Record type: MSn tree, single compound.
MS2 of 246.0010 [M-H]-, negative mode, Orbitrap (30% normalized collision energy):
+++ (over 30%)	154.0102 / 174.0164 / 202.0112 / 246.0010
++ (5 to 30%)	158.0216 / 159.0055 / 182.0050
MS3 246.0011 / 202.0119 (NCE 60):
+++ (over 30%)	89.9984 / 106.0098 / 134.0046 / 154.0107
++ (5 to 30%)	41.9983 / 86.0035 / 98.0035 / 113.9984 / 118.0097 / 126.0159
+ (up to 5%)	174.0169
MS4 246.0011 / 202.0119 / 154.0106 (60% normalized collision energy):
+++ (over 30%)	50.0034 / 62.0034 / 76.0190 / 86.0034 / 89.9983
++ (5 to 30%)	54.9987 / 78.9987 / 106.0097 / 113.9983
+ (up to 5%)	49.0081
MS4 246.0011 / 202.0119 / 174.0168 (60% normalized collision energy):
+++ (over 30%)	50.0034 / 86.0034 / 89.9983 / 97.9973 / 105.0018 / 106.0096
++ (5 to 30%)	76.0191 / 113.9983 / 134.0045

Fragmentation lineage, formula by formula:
C9H3F3NO4-, minus CO2 gives C8H3F3NO2-, minus CHFO gives C7H2F2NO-
C9H3F3NO4-, minus CO2 gives C8H3F3NO2-, minus CO gives C7H3F3NO-
What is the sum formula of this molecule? C9H4F3NO4
Structure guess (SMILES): O=C(O)c1cc2c(C(F)(F)F)cc(=O)[nH]c2o1
